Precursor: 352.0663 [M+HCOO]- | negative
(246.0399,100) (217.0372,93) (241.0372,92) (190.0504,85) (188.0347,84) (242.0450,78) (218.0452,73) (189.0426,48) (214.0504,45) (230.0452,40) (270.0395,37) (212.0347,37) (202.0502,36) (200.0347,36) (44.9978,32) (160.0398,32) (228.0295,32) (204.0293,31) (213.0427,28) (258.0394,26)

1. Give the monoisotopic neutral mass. 307.0692
2. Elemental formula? C14H13NO7
3. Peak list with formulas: 246.0399 C12H8NO5-, 242.0450 C13H8NO4-, 218.0452 C11H8NO4-, 190.0504 C10H8NO3-, 188.0347 C10H6NO3-
4. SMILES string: OC1C2NC(=O)c3c(cc4c(c3O)OCO4)C2=CC(O)C1O
5. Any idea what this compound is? Narciclasine
6. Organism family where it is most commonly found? Amaryllidaceae
7. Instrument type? Orbitrap ID-X
8. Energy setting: NCE 60%
